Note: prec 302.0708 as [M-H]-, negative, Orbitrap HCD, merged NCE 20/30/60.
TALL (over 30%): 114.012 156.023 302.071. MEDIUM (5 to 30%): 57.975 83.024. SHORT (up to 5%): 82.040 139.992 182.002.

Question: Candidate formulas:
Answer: C9H18FNO7S (-2.4 ppm), C13H13N5O2S (-3.0 ppm), C13H19ClNO3P (-3.4 ppm), C10H15Cl2N7 (+4.9 ppm), C9H15F2NO8 (+5.0 ppm); 24 CHNOPSFCl formulas within 5 ppm
Question: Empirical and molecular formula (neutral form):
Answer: C13H13N5O2S
Question: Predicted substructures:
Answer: amide, benzene ring
Question: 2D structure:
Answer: CC(=O)Nc1nnc(CC(=O)NN=Cc2ccccc2)s1
